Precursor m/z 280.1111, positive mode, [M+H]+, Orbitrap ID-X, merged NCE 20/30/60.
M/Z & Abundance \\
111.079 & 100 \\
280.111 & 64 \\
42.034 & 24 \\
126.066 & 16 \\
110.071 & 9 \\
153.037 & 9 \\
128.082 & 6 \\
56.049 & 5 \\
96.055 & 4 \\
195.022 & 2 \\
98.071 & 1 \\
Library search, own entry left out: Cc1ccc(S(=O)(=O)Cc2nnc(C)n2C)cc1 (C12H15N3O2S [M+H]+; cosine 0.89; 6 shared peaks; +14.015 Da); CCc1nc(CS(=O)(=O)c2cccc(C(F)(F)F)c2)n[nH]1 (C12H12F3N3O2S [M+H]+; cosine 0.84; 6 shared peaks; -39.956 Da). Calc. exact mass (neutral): 279.1041. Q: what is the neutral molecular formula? C13H17N3O2S. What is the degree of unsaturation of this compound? 7. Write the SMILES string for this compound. Cc1ccc(S(=O)(=O)Cc2nnc(C)n2C)cc1C.
